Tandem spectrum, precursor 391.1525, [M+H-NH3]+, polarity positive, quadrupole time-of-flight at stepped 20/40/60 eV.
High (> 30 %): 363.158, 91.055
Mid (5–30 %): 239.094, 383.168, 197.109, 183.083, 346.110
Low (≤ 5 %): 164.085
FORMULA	C20H21N7O3
FRAGMENTS	363.158 C19H19N6O2+, 239.094 C13H11N4O+, 91.055 C7H7+
RDBE	14
SMILES	Cc1cc(C)n(-c2nc3c(c(=O)n(CC(N)=O)c(=O)n3C)n2Cc2ccccc2)n1
